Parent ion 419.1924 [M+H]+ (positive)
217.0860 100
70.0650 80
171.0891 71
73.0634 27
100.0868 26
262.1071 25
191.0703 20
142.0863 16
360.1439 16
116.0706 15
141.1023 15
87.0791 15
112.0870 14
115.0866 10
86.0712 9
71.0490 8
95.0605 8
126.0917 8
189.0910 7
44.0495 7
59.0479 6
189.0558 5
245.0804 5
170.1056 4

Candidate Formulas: C20H26N4O6 (-0.3 ppm), C29H23FN2 (+1.4 ppm), C21H22N8O2 (-3.5 ppm), C11H25F3N10O2S (+3.9 ppm), C19H29F2N2O4P (+4.4 ppm); 65 CHNOPSFCl formulas within 5 ppm
Formula: C20H26N4O6
Fragments: 262.1071 C14H16NO4+, 217.0860 C13H13O3+, 191.0703 C11H11O3+, 171.0891 C8H13NO3+, 142.0863 C7H12NO2+, 100.0868 C4H10N3+, 73.0634 C2H7N3+, 70.0650 C4H8N+
Smiles: C(=O)(O)C(CCCN=C(N)N)NC(=O)C(C)Oc1ccc2c(CC)cc(=O)oc2c1
Name: EiM08-08824
Instrument: Orbitrap ID-X
Collision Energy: NCE 45
